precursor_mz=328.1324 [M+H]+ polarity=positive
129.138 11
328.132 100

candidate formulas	C14H21N3O4S (-0.5 ppm), C14H27ClFNS2 (-1.9 ppm), C15H17N7S (-4.6 ppm); 24 CHNOPSFCl formulas within 5 ppm
formula	C14H21N3O4S
groups	amide; methoxy; tertiary amine; sulfonamide; benzene ring; piperidine
smiles	COc1ccc(S(N)(=O)=O)cc1C(=O)NC1CCN(C)CC1
instrument	Orbitrap ID-X
collision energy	NCE 20
